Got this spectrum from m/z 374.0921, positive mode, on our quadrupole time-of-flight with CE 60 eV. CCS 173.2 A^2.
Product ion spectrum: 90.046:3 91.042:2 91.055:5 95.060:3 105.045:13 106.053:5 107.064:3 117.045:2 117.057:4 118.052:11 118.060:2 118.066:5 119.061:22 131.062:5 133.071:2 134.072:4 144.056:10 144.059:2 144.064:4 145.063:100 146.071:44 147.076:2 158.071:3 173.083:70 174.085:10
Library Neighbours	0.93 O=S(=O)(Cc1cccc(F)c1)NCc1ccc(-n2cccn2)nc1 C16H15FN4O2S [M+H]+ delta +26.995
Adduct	[M+H]+
Candidate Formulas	C16H15N5O4S (+0.9 ppm), C22H10F3N3 (+5.7 ppm), C11H13ClFN9O3 (+9.2 ppm), C13H16F5N3O2S (-9.4 ppm); 132 CHNOPSFCl formulas within 10 ppm
Formula	C16H15N5O4S
Precursor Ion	C16H16N5O4S+
Fragments	173.083 C9H9N4+, 146.071 C8H8N3+, 144.056 C8H6N3+, 106.053 C6H6N2+, 105.045 C6H5N2+
Groups	nitro; sulfonamide; benzene ring; pyridine; pyrazole
Smiles	O=[N+]([O-])c1ccc(CS(=O)(=O)NCc2ccc(-n3cccn3)nc2)cc1
